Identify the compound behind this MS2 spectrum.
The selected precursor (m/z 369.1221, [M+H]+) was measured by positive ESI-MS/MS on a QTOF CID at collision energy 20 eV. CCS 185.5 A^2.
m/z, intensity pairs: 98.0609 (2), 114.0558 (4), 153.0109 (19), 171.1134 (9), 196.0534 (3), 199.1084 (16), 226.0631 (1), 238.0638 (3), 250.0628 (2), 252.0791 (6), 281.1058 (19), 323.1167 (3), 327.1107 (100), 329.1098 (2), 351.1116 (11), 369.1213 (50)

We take [M+H]+, so the intact neutral weighs 369.1221 - 1.0073 = 368.1148 Da.
Formula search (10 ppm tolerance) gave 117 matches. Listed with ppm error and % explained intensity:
C17H17N6O2P -0.6 ppm, 99%
C16H13FN8O2 +0.7 ppm, 99%
C13H14F2N8O3 -2.4 ppm, 99%
C17H21ClN2O5 +2.5 ppm, 99%
Fragment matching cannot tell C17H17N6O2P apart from C17H21ClN2O5; the correct formula is C17H21ClN2O5 (+2.5 ppm, RDBE 8).
Fragments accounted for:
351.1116 C17H20ClN2O4+, loss of water (H2O)
327.1107 C15H20ClN2O4+, loss of ketene (C2H2O)
281.1058 C14H18ClN2O2+, loss of C3H4O3
252.0791 C13H15ClNO2+, loss of C4H7NO3
199.1084 C9H15N2O3+, loss of C8H7ClO2
171.1134 C8H15N2O2+, loss of C9H7ClO3
153.0109 C8H6ClO+, loss of C9H16N2O4
Substructure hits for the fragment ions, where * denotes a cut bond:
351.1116 *C(=O)CN(CC1CN(C(=O)c2ccc(Cl)c(C)c2)CCO1)C(C)=O
327.1107 *N(CC(=O)O)CC1CN(C(=O)c2ccc(Cl)c(C)c2)CCO1
281.1058 *CN(*)CC1CN(C(=O)c2ccc(Cl)c(C)c2)CCO1
252.0791 *CC1CN(C(=O)c2ccc(Cl)c(C)c2)CCO1
The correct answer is 2-(N-{[4-(4-chloro-3-methylbenzoyl)morpholin-2-yl]methyl}acetamido)acetic acid, C17H21ClN2O5, SMILES CC(=O)N(CC(=O)O)CC1CN(C(=O)c2ccc(Cl)c(C)c2)CCO1.
